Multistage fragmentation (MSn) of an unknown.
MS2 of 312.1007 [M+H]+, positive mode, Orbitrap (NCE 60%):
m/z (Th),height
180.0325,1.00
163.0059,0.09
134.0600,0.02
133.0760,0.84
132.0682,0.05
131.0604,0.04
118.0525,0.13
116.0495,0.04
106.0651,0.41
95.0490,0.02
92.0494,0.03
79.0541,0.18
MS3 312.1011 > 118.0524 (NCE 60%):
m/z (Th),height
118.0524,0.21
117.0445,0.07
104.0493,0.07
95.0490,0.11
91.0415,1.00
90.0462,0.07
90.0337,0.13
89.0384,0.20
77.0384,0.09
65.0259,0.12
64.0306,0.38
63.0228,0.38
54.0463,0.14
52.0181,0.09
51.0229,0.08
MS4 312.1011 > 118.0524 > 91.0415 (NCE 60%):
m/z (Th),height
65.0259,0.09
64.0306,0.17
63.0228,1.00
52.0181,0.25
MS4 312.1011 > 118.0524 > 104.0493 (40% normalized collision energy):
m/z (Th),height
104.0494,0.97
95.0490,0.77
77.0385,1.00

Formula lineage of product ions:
C16H15ClN5+ -(C9H9ClN3)-> C7H6N2+ -(CHN)-> C6H5N+
C16H15ClN5+ -(C9H9ClN3)-> C7H6N2+ -(N)-> C7H6N+
Empirical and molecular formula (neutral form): C16H14ClN5. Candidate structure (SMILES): Clc1ccc2ncnc(N3C4CCC3c3cn[nH]c3C4)c2c1.
